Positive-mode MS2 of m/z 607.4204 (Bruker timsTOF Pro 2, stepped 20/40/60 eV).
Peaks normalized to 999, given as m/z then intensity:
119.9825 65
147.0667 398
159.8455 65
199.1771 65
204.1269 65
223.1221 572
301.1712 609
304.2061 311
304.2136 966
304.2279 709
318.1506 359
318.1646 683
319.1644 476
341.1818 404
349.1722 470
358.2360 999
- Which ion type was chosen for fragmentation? [2M+H]+
- Formula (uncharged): C16H25N5O
- Peak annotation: 304.2136 C16H26N5O+, 147.0667 C7H7N4+
- Identify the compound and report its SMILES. O=C(Nc1cc2n(n1)CCNC2)C1NCCC2CCCCC21
